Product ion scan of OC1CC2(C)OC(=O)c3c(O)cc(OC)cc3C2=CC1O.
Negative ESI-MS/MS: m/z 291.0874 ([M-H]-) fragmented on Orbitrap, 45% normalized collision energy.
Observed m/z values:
161.024; 11
162.032; 19
168.058; 12
177.055; 10
185.060; 18
186.068; 22
189.019; 9
190.027; 30
196.053; 15
203.034; 47
212.047; 13
213.055; 15
214.063; 25
216.042; 9
218.058; 34
230.058; 18
231.065; 16
248.068; 67
276.063; 21
291.086; 100
